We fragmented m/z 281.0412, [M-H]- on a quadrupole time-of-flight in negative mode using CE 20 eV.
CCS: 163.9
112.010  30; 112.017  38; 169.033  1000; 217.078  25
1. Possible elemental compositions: C11H16ClFO3S (-2.8 ppm), C12H14N2O2S2 (-4.2 ppm), C9H9F3N2O5 (+7.5 ppm); 55 CHNOPSFCl formulas within 10 ppm
2. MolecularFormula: C12H14N2O2S2
3. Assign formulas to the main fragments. 112.010 C4H4N2S-
4. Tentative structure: Cc1ccc(S(=O)(=O)Cc2snnc2C)cc1C
